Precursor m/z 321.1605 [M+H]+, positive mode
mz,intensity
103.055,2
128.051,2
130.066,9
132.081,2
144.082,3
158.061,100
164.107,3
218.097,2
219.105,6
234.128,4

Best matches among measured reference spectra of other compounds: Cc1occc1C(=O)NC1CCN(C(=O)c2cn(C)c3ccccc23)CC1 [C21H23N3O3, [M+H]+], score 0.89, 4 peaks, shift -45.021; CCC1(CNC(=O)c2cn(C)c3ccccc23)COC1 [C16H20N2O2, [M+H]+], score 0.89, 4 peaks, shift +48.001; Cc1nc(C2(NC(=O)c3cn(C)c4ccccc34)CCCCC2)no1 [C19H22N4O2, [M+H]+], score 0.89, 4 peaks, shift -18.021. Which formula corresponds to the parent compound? C20H20N2O2. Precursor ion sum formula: C20H21N2O2+. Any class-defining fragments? 130.066 = indolylmethyl (quinolinium). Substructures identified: amide, benzene ring, indole, morpholine. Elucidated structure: Cc1[nH]c2ccccc2c1C(=O)N1CCOC(c2ccccc2)C1. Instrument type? Bruker timsTOF Pro 2. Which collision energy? 40 eV. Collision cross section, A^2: 178.5.
